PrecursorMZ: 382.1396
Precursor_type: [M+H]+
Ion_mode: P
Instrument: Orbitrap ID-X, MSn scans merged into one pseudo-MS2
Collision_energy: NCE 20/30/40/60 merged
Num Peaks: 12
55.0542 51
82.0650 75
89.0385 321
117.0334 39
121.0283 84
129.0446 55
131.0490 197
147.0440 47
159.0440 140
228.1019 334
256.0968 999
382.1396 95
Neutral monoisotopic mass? 381.1325. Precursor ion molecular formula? C20H20N3O5+. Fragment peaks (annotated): 256.0968 C15H14NO3+, 228.1019 C14H14NO2+, 147.0440 C9H7O2+, 131.0490 C9H7O+, 129.0446 C8H5N2+, 117.0334 C8H5O+, 82.0650 C5H8N+, 55.0542 C4H7+. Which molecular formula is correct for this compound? C20H19N3O5. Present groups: amide; methoxy; benzene ring; piperidine. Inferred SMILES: COc1cncc(OC2CCCN(C(=O)c3cc(=O)c4ccccc4o3)C2)n1.
